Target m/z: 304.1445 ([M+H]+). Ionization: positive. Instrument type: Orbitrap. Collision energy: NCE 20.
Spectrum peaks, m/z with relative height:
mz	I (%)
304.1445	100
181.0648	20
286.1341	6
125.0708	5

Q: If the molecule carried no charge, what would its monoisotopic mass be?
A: 303.1372
Q: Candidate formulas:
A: C19H17N3O (+0.2 ppm), C11H19ClFN7 (-0.7 ppm), C16H18FN3O2 (-3.6 ppm); 14 CHNOPSFCl formulas within 5 ppm
Q: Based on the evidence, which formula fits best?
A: C19H17N3O
Q: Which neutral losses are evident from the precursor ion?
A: H2O (water) to 286.1341
Q: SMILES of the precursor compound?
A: Cc1cc(C)nc(NC(=O)c2ccc(-c3ccccc3)cc2)n1
